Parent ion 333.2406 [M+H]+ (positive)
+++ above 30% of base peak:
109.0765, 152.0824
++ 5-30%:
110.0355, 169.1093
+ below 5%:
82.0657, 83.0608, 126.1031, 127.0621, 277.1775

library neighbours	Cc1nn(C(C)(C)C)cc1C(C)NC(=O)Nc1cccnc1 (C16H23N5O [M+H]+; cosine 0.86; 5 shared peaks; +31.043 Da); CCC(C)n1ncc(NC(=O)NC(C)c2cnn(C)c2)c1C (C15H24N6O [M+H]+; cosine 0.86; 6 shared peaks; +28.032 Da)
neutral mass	332.2325
formula	C17H28N6O
fragments	169.1093 C7H13N4O+, 152.0824 C7H10N3O+, 126.1031 C6H12N3+, 110.0355 C4H4N3O+, 109.0765 C6H9N2+
smiles	CCCn1cc(NC(=O)NC(C)c2cn(C(C)(C)C)nc2C)cn1
name	1-[1-(1-tert-butyl-3-methyl-1H-pyrazol-4-yl)ethyl]-3-(1-propyl-1H-pyrazol-4-yl)urea
instrument	Bruker timsTOF Pro 2
collision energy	40 eV
ccs	189.4
